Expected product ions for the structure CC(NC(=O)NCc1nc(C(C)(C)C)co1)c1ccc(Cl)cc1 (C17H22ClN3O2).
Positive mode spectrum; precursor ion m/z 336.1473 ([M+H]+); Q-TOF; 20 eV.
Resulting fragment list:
(110.0971 3); (138.0921 26); (139.0316 33); (155.1187 100); (181.0980 7); (198.1245 18); (336.1481 5)
